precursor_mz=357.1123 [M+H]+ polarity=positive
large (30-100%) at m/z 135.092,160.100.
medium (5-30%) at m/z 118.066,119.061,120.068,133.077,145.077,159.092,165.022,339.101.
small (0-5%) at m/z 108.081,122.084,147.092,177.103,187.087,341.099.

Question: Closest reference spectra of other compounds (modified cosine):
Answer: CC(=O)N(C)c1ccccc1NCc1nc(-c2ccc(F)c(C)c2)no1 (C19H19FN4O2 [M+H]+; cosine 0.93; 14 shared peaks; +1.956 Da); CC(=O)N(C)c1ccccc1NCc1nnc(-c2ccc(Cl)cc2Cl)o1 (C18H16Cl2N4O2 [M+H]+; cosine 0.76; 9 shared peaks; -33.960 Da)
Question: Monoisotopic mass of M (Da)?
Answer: 356.1040
Question: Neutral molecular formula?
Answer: C18H17ClN4O2
Question: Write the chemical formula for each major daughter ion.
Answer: 339.101 C18H16ClN4O+, 160.100 C10H12N2+, 159.092 C10H11N2+, 145.077 C9H9N2+, 135.092 C8H11N2+, 133.077 C8H9N2+, 120.068 C7H8N2+, 119.061 C7H7N2+
Question: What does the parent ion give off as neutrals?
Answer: H2O (water) to 339.101
Question: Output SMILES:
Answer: CC(=O)N(C)c1ccccc1NCc1nc(-c2cccc(Cl)c2)no1
Question: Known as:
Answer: N-[2-({[3-(3-chlorophenyl)-1,2,4-oxadiazol-5-yl]methyl}amino)phenyl]-N-methylacetamide
Question: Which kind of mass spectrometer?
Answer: Bruker timsTOF Pro 2
Question: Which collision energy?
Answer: 40 eV
Question: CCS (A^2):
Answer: 178.5
